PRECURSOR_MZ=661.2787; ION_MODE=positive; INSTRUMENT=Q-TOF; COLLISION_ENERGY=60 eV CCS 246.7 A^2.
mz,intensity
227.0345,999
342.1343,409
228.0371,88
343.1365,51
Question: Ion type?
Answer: [2M+Na]+
Question: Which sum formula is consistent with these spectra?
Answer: C15H18FN5O2
